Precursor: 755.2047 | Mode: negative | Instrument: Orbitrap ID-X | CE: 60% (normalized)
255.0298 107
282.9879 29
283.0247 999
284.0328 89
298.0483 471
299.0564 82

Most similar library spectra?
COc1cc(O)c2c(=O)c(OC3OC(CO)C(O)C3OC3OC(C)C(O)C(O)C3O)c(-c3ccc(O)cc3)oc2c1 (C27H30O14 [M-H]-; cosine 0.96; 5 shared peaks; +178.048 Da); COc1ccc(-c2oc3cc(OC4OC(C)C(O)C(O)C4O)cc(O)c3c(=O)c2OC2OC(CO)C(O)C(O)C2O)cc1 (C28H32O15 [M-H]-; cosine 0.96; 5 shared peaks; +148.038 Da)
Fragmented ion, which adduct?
[M-H]-
Neutral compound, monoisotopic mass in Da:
756.2113
Assigned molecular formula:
C33H40O20
MS2 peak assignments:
299.0564 C16H11O6-, 298.0483 C16H10O6-
What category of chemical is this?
Flavonoids
Which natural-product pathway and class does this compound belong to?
Shikimates and Phenylpropanoids > Flavonoids
Suggested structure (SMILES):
COc1cc(O)c2c(=O)c(OC3OC(CO)C(O)C(O)C3OC3OCC(O)(CO)C3O)c(-c3ccc(OC4OC(CO)C(O)C(O)C4O)cc3)oc2c1
Compound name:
Complanatoside b
Detected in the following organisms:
Astragalus complanatus
